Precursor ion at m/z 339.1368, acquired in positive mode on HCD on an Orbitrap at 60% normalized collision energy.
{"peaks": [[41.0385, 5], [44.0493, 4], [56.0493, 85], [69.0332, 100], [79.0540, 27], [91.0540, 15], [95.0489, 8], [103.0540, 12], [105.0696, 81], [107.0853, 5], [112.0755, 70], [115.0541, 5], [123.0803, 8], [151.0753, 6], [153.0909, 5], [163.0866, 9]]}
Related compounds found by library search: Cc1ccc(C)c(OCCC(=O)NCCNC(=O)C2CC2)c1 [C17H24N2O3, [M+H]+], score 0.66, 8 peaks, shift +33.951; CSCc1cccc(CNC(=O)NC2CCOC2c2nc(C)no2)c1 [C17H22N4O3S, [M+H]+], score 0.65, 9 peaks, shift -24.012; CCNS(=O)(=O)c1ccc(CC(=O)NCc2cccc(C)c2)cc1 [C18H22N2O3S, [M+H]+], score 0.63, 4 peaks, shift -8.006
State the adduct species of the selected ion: [M+H]+
Which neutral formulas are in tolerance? C9H17ClF2N10 (+0.3 ppm), C11H23ClN6O2S (+1.0 ppm), C16H22N2O4S (-1.5 ppm), C16H28ClFS2 (-2.9 ppm), C16H20ClFN4O (-4.3 ppm); 35 CHNOPSFCl formulas within 5 ppm
What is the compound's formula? C16H22N2O4S
SMILES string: COc1c(C)cc(S(=O)(=O)N2CCN(C(=O)C3CC3)C2)cc1C
